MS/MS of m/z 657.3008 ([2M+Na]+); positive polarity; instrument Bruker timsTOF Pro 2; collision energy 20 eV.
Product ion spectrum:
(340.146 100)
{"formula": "C17H23N3OS"}
